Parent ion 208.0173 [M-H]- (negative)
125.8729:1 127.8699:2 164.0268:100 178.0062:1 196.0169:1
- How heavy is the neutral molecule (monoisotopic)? 209.0244
- Possible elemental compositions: C10H8ClNO2 (+1.1 ppm), C5H5F2N3O4 (-1.1 ppm), C9H8NO3P (+1.9 ppm), C8H4FN3O3 (+4.3 ppm), C7H9ClFNO3 (-4.4 ppm); 6 CHNOPSFCl formulas within 5 ppm
- What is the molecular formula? C10H8ClNO2
- Neutral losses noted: CO2 (carbon dioxide) to 164.0268
- Substructures: carboxylic acid; benzene ring; indole; aryl chloride
- SMILES: O=C(O)Cc1cc2cc(Cl)ccc2[nH]1
- MS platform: Orbitrap ID-X
- Energy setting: 20% (normalized)
